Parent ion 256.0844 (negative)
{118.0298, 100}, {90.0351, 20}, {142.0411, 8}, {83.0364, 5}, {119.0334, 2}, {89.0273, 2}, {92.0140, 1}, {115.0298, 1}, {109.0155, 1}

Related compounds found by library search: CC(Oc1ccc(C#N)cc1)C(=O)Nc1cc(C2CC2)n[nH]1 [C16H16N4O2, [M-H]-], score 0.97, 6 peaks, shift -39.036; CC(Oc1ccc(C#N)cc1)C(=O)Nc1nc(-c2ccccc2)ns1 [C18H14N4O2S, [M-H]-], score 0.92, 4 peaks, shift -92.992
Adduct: [M-H]-
What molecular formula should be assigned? C12H11N5O2
Q: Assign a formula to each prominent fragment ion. 118.0298 C7H4NO-, 90.0351 C6H4N-, 83.0364 C2H3N4-
Output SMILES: CC(Oc1ccc(C#N)cc1)C(=O)Nc1nnc[nH]1
Give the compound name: 2-(4-cyanophenoxy)-N-(4H-1,2,4-triazol-3-yl)propanamide
Instrument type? Bruker timsTOF Pro 2
CE: 60 eV
Collision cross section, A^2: 159.2
